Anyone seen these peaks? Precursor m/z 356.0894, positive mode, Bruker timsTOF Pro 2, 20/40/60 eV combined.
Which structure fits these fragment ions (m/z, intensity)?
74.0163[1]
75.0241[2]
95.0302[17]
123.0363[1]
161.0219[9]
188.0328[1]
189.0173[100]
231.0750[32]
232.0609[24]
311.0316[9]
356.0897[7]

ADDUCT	[M+H]+
FORMULA	C12H16F3N3O4S
SMILES	CN(C)S(=O)(=O)NCCNC(=O)c1ccc(OC(F)(F)F)cc1
